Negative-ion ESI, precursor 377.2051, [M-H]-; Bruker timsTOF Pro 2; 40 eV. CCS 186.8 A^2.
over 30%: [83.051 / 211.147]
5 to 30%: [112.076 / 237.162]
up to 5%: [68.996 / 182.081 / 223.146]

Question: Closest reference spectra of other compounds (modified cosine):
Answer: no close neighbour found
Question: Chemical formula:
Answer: C18H29F3N2O3
Question: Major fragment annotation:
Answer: 112.076 C6H10NO-, 83.051 C5H7O-, 68.996 CF3-
Question: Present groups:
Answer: alcohol, urea, piperidine, trifluoromethyl
Question: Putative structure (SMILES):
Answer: O=C(NC1CCOC2(CCCCC2)C1)N1CCCC(C(O)C(F)(F)F)C1
